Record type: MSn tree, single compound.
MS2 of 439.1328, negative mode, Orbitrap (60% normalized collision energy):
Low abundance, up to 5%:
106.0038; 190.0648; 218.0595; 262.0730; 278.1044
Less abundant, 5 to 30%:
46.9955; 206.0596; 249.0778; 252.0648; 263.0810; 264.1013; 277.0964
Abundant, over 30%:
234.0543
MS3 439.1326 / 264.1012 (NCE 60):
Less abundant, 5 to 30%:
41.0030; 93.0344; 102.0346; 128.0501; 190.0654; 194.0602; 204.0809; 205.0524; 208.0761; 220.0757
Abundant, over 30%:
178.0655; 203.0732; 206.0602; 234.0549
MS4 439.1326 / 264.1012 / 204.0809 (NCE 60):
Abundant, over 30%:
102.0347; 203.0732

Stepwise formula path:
C23H23N2O5S-, minus C6H9NO3S gives C17H14NO2-, minus C2H4O2 gives C15H10N-
Adduct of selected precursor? [M-H]-
Formula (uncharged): C23H24N2O5S
Candidate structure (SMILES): COc1ccc(-c2cc(C(=O)NC(CCSC)C(=O)O)c3ccccc3n2)cc1OC
